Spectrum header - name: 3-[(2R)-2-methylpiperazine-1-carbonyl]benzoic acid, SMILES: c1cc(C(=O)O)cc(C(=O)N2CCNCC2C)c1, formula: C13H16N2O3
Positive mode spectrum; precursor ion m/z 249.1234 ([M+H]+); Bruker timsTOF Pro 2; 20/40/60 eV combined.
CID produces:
strong (>30%): 249.126 205.110 149.022
medium (5-30%): 179.128 164.049 160.077 121.029 107.061 98.096 78.047 75.024
weak (<5%): 68.023
Ion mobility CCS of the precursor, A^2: 158.5
